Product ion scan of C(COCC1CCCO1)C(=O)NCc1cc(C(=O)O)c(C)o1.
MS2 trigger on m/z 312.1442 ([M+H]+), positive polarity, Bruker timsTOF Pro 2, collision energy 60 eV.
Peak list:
79.0181	20	C5H3O+
93.0339	16	C6H5O+
121.0287	100	C7H5O2+
139.0395	26	C7H7O3+
CCS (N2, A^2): 178.0
